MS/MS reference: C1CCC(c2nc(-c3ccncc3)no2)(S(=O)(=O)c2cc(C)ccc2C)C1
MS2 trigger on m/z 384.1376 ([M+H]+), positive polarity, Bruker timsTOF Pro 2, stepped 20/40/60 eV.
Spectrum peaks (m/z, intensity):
[105.0453] 274 (C6H5N2+)
[119.0483] 28
[121.0407] 60
[159.0798] 23
[187.0750] 519
[214.0982] 276 (C12H12N3O+)
[215.1067] 999
[384.1390] 191 (C20H22N3O3S+)
CCS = 197.5
